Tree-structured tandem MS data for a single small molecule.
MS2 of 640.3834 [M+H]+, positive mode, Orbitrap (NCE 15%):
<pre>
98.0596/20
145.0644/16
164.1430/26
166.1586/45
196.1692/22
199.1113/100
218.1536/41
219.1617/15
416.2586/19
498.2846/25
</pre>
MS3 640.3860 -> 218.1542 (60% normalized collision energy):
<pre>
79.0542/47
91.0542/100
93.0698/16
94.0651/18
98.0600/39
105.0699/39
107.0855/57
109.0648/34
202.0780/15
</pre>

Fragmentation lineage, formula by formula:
C37H54NO8+ -(C23H34O7)-> C14H20NO+
1. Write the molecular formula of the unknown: C37H53NO8
2. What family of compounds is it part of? Phenylpropanoids and polyketides > Macrolides and analogues > Milbemycins
3. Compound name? Moxidectin
4. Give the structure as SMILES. C1(C)C(=NOC)CC2(CC3CC(CC=C(C)CC(C)C=CC=C4COC5C(O)C(C)=CC(C(=O)O3)C45O)O2)OC1C(C)=CC(C)C
